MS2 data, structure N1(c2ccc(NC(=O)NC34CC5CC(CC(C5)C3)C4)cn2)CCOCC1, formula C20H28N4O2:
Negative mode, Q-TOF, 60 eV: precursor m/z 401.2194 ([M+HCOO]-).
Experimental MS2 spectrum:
120.0565 / 15 C6H6N3-; 132.0567 / 16 C7H6N3-; 133.0640 / 14; 134.0722 / 13 C7H8N3-; 178.0982 / 100 C9H12N3O-
CCS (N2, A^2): 221.8
